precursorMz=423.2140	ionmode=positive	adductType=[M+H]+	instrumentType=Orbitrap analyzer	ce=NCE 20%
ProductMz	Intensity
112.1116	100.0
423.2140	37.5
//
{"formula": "C22H26N6O3", "precursor_ion": "C22H27N6O3+", "smiles": "O=C(CN1CCCCCC1)Nc1ccc(NC(=O)Cn2nc3ccccn3c2=O)cc1"}
